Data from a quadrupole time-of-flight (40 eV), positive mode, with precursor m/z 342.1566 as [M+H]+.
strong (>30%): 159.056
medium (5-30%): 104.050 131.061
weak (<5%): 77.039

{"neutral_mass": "341.1488", "formula": "C17H19N5O3", "precursor_ion": "C17H20N5O3+", "fragments": "159.056 C9H7N2O+, 131.061 C8H7N2+", "smiles": "Cc1cc(C(=O)N2CC(C)OC(c3nnc(C)o3)C2)c2n[nH]cc2c1"}
